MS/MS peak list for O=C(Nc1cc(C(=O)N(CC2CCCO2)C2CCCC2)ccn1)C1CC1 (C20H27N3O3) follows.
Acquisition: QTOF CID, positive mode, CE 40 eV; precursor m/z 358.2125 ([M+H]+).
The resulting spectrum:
290.1542 [29]
272.1402 [22]
222.1246 [100]
207.0770 [4]
206.0933 [7]
205.0976 [2]
204.1135 [3]
189.0668 [45]
188.0832 [3]
161.0721 [8]
139.0527 [7]
138.0672 [11]
121.0406 [8]
106.0295 [2]
85.0655 [4]
